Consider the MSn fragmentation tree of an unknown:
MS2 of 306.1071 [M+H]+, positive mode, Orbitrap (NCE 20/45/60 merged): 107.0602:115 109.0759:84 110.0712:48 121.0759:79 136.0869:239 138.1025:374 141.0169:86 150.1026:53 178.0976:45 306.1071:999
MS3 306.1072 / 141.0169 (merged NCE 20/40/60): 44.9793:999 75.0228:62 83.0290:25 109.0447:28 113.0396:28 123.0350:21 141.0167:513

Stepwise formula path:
C15H17FN3OS+, minus C8H11N3O gives C7H6FS+
Proposed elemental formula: C15H16FN3OS
Please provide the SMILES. Cn1nc2c(c1NC(=O)CSc1ccc(F)cc1)CCC2
